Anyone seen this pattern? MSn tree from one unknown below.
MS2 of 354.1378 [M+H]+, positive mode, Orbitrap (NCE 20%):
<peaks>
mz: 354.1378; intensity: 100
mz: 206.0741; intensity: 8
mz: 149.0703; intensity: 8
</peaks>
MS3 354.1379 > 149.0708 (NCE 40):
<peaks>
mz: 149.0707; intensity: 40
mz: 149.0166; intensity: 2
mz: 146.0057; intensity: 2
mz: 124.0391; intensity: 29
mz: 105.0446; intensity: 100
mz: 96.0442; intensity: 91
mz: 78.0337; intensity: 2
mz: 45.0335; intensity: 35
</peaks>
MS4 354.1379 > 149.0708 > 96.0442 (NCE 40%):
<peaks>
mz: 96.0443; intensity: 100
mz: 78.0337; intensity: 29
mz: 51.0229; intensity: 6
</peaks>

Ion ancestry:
C18H20N5OS+ -(C10H11N3S)-> C8H9N2O+ -(C3H3N)-> C5H6NO+
- From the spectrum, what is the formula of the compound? C18H19N5OS
- Proposed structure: CCc1cc2c(N3CCN(C(=O)c4ccccn4)CC3)ncnc2s1
